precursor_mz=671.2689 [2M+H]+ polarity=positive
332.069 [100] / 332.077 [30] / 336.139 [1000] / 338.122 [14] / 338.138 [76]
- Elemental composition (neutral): C16H21N3O3S
- Instrument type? Bruker timsTOF Pro 2
- Energy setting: 20 eV
- CCS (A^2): 236.8
